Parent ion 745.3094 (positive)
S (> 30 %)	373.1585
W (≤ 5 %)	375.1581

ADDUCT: [2M+H]+
FORMULA: C20H24N2O3S
PRECURSOR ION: C40H49N4O6S2+
INSTRUMENT: Bruker timsTOF Pro 2
COLLISION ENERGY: 20 eV
CCS: 269.3
